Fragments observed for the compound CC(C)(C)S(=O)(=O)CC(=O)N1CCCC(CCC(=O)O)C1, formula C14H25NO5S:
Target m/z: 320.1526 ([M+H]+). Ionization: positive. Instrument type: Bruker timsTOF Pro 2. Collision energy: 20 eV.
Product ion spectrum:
picco 140.1073: 32 "C8H14NO+"; picco 182.1181: 31 "C10H16NO2+"; picco 200.1286: 100 "C10H18NO3+"; picco 204.0686: 2 "C8H14NO3S+"; picco 246.0799: 26 "C10H16NO4S+"; picco 264.0914: 19 "C10H18NO5S+"; picco 302.1418: 6 "C14H24NO4S+"; picco 320.1531: 8 "C14H26NO5S+"
